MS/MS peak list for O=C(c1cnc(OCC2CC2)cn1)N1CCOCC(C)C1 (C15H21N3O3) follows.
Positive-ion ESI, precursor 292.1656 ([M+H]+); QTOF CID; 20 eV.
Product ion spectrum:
peaks = [(238.119, 100, "C11H16N3O3+"), (292.166, 38, "C15H22N3O3+"), (177.066, 36, "C9H9N2O2+"), (123.020, 8, "C5H3N2O2+"), (166.061, 3, "C7H8N3O2+"), (195.077, 3), (116.108, 2, "C6H14NO+")]
